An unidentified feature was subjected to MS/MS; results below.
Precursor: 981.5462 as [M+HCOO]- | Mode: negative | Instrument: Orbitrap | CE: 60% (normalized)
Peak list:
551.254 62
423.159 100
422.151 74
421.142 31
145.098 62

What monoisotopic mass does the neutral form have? 936.5473. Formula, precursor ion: C53H73N8O10-. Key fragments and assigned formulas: 145.098 C6H13N2O2-. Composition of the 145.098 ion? C6H13N2O2-. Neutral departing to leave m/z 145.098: C47H60N6O8. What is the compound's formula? C52H72N8O8. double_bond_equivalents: 21. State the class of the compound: Benzenoids > Phenol ethers. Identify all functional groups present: amide; tertiary amine; benzene ring. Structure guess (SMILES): CN(C)CCNC(=O)COc1c2cccc1Cc1cccc(c1OCC(=O)NCCN(C)C)Cc1cccc(c1OCC(=O)NCCN(C)C)Cc1cccc(c1OCC(=O)NCCN(C)C)C2.
